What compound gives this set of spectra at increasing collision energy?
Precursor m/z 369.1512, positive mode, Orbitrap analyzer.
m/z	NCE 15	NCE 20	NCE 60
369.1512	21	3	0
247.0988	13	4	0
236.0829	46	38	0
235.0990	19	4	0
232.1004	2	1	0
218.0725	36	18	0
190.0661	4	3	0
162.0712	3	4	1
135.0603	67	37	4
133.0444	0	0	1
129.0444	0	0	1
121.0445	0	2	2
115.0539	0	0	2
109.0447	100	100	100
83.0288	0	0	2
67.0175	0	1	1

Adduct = [M+H]+
Fragments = 247.0988 C12H12FN4O+, 236.0829 C14H10N3O+, 235.0990 C11H12FN4O+, 218.0725 C11H9FN3O+, 135.0603 C9H8F+, 109.0447 C7H6F+
Formula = C20H18F2N4O
Smiles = Cc1c(C(=O)NC2CC2c2cccc(F)c2)nnn1Cc1ccc(F)cc1
